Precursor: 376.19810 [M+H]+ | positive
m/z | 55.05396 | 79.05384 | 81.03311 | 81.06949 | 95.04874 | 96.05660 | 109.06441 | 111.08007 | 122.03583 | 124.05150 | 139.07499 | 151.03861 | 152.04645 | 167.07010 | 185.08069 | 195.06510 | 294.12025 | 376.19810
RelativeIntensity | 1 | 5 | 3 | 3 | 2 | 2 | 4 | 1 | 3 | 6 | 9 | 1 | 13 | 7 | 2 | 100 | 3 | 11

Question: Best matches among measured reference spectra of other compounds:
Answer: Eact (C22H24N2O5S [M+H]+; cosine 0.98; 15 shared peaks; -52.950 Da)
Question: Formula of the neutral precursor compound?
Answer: C18H25N5O4
Question: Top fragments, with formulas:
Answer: 195.06510 C10H11O4+; 167.07010 C9H11O3+; 139.07499 C8H11O2+
Question: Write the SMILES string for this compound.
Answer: COc1cc(C(=O)NCc2nnnn2C2CCCCC2)cc(OC)c1OC
Question: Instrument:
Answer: Orbitrap ID-X
Question: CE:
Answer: NCE 15/20/60 merged
